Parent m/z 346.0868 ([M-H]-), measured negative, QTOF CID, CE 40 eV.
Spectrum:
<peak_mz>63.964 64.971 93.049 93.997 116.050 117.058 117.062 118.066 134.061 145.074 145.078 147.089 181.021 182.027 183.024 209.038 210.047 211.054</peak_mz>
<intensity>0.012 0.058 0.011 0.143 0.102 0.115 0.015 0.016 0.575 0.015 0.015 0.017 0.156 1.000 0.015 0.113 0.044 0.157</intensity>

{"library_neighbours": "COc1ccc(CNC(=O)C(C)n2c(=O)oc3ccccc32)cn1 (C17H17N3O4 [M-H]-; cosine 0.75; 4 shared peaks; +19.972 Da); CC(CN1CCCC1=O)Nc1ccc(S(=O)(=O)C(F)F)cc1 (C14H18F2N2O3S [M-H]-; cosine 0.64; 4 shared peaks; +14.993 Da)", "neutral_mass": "347.0940", "formula": "C16H17N3O4S", "fragments": "211.054 C9H11N2O2S-; 209.038 C9H9N2O2S-; 182.027 C8H8NO2S-; 181.021 C8H7NO2S-; 134.061 C8H8NO-; 116.050 C8H6N-; 93.997 CH4NO2S-; 64.971 HO2S-", "rdbe": "10", "groups": "aniline nitrogen; nitro; sulfonamide; benzene ring", "smiles": "CNS(=O)(=O)c1ccc2c(c1)N(Cc1ccccc1[N+](=O)[O-])CC2"}
